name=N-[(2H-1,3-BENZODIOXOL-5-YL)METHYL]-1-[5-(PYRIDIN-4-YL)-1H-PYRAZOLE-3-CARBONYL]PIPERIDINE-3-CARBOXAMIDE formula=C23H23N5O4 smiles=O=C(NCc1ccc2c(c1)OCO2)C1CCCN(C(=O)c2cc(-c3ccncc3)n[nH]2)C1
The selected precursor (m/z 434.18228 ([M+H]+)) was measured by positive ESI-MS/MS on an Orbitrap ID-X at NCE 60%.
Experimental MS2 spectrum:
84.08059,"5" = C5H10N+
89.03842,"9" = C7H5+
112.07561,"5" = C6H10NO+
116.04933,"97" = C8H6N+
135.04396,"100" = C8H7O2+
144.04429,"42" = C9H6NO+
172.05049,"41" = C9H6N3O+
190.06109,"94"
263.13916,"2" = C14H19N2O3+
